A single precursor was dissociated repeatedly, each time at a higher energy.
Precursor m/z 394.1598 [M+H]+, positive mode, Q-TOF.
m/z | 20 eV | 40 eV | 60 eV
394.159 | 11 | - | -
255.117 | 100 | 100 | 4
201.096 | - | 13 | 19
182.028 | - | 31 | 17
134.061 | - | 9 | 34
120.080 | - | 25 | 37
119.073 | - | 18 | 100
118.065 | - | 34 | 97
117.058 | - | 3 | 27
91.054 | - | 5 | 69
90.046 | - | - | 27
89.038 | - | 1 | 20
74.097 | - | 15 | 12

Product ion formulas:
120.080 C8H10N+, 119.073 C8H9N+, 118.065 C8H8N+, 117.058 C8H7N+, 91.054 C7H7+, 89.038 C7H5+, 74.097 C4H12N+
Deduce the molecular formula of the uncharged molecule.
C19H24FN3O3S
Please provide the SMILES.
CCN(CC)S(=O)(=O)c1cc(NCC(=O)Nc2ccccc2F)ccc1C
